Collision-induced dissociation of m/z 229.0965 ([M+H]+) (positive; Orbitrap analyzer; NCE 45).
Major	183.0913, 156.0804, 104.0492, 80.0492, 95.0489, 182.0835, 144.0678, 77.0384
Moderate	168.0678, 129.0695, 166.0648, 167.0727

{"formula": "C13H12N2O2", "smiles": "O=C(O)C1CC1c1cnn(-c2ccccc2)c1"}
